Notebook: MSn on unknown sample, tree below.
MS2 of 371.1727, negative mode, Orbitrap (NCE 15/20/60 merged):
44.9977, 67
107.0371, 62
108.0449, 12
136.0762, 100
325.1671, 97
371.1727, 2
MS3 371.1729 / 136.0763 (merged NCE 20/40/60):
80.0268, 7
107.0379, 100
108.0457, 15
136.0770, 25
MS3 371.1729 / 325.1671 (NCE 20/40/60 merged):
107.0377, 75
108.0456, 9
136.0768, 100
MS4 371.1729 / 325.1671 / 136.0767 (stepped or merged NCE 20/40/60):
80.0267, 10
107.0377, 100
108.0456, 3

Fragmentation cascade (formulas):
C19H23N4O4-, minus C11H13N3O3 gives C8H10NO-
C19H23N4O4-, minus CH2O2 gives C18H21N4O2-, minus C10H11N3O gives C8H10NO-
- What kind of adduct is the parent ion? [M+HCOO]-
- Candidate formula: C18H22N4O2
- Write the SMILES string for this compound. CCOc1cccc(NC(=O)NC2CCN(c3ccccn3)C2)c1
